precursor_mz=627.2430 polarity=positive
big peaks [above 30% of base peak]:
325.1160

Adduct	[2M+Na]+
Formula	C16H18N2O4
Instrument	Bruker timsTOF Pro 2
Collision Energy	20/40/60 eV combined
Ccs	249.7
